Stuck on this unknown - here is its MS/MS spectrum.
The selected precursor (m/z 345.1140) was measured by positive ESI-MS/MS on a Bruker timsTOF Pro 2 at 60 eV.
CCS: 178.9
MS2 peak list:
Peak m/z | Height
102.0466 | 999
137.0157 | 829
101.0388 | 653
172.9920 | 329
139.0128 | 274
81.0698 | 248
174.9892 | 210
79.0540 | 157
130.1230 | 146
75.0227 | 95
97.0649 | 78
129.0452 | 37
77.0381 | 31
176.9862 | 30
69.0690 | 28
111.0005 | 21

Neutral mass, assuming [M+H]+: 345.1140 - 1.0073 = 344.1067 Da.
Entry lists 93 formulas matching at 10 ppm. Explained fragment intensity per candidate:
C13H21N4O3PS -1.4 ppm, 74%
C14H21ClN4O2S -1.9 ppm, 74%
C16H22Cl2N2O2 +2.6 ppm, 81%
C15H22ClN2O3P +3.1 ppm, 82%
Parsimony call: C16H22Cl2N2O2 (+2.6 ppm, RDBE 6) beats C15H22ClN2O3P, which covers the fragments equally but needs more heteroatom kinds.
MS2 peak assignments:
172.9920 C8H7Cl2+, loss of C8H16N2O2
137.0157 C8H6Cl+, loss of C8H17ClN2O2
130.1230 C7H16NO+, loss of C9H7Cl2NO
102.0466 C8H6+, loss of C8H17Cl2N2O2
101.0388 C8H5+, loss of C8H18Cl2N2O2
97.0649 C6H9O+, loss of C10H14Cl2N2O
81.0698 C6H9+, loss of C10H14Cl2N2O2
79.0540 C6H7+, loss of C10H16Cl2N2O2
75.0227 C6H3+, loss of C10H20Cl2N2O2
Candidate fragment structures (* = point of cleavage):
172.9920 *C(C)c1ccc(Cl)cc1Cl
130.1230 *N(C)CC1CCCOC1
97.0649 *CC1CCCOC1
Hence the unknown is CC(NC(=O)N(C)CC1CCCOC1)c1ccc(Cl)cc1Cl, corresponding to C16H22Cl2N2O2.
